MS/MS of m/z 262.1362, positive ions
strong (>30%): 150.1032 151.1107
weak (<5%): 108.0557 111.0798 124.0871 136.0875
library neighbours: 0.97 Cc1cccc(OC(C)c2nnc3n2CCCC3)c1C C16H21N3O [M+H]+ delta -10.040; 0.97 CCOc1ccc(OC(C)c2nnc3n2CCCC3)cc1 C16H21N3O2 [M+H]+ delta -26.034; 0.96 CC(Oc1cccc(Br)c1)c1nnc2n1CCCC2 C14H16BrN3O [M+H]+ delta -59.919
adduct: [M+H]+
formula: C14H16FN3O
smiles: CC(Oc1ccccc1F)c1nnc2n1CCCC2
name: 3-[1-(2-fluorophenoxy)ethyl]-5H,6H,7H,8H-[1,2,4]triazolo[4,3-a]pyridine
instrument: Bruker timsTOF Pro 2
collision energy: 40 eV
